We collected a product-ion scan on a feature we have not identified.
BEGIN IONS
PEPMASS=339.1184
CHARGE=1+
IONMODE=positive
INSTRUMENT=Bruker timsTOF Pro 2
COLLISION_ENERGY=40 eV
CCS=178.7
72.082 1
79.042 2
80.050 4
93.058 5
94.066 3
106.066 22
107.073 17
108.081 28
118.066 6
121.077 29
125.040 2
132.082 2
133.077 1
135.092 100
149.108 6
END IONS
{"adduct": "[M+H]+", "formula": "C16H19FN2O3S", "smiles": "O=S(=O)(c1ccc(F)c(OC)c1)N(CC)C(C)c1cccnc1"}
